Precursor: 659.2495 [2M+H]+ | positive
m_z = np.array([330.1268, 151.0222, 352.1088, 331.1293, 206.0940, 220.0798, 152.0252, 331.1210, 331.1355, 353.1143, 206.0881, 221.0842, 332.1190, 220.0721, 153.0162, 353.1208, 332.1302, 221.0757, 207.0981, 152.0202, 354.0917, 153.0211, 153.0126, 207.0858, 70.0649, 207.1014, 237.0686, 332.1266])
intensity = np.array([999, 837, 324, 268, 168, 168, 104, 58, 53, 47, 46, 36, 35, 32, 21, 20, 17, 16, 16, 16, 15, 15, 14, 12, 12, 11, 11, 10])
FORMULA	C17H19N3O2S
SMILES	O=C(c1cc2c(s1)CCC2)N1CCCC1c1noc(C2CC2)n1
INSTRUMENT	Bruker timsTOF Pro 2
COLLISION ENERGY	40 eV
CCS	250.7
